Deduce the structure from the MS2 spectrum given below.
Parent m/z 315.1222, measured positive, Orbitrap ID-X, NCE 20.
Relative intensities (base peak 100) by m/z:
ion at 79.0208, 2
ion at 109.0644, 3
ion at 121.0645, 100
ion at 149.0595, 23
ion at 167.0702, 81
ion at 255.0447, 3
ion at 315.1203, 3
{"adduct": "[M+H]+", "formula": "C18H18O5", "smiles": "COc1ccc(CC(=O)OCC(=O)c2ccc(OC)cc2)cc1"}
